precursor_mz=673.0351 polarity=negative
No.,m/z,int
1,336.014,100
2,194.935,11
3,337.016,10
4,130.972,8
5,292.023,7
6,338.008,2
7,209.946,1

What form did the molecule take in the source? [2M-H]-. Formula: C12H16ClNO4S2. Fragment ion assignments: 336.014 C12H15ClNO4S2-, 194.935 C5H4ClO2S2-, 130.972 C5H4ClS-. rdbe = 5. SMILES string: C1CC(C(=O)O)C(C)CN1S(=O)(=O)c1cc(C)c(Cl)s1. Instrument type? Bruker timsTOF Pro 2. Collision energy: 20/40/60 eV combined. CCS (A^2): 233.8.
